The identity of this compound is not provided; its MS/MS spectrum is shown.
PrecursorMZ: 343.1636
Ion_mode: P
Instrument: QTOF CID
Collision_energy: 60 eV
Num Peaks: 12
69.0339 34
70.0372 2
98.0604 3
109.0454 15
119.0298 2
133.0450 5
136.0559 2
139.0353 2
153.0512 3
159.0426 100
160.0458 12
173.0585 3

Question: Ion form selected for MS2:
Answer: [M+H]+
Question: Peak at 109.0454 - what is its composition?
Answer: C7H6F+
Question: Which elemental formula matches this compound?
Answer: C17H21F3N2O2
Question: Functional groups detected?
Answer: amide; benzene ring; trifluoromethyl
Question: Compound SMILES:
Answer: CC(C)(CNC(=O)CNC(=O)C1CC1)c1cccc(C(F)(F)F)c1
